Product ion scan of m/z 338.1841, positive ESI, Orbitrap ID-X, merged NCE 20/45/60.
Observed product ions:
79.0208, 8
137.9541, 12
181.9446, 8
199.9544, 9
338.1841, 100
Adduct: [M+Na]+
Formula: C18H25N3O2
